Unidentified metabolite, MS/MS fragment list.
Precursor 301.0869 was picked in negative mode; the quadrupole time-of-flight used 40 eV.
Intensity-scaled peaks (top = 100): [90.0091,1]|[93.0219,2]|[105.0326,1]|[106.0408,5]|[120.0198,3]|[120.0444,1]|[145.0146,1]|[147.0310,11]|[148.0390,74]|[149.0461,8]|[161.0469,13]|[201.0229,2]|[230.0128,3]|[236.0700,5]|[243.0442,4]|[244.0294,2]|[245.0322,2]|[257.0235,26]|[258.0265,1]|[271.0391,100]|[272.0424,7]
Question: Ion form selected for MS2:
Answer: [M-H]-
Question: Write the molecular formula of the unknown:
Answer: C15H15ClN4O
Question: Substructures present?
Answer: aniline nitrogen, benzene ring, pyrimidine, aryl chloride
Question: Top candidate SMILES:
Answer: CCC(Nc1ncnc2onc(C)c12)c1ccc(Cl)cc1
